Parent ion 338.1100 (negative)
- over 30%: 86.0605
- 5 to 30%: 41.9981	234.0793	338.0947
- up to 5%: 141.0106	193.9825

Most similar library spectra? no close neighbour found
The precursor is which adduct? [M-H]-
Identify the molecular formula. C16H22ClN3OS
MS2 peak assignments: 86.0605 C4H8NO-; 41.9981 CNO-
SMILES: CC(C)C(=O)NC(=S)Nc1cccc(Cl)c1N1CCCCC1
Instrument: Orbitrap ID-X
CE: stepped or merged NCE 20/30/60
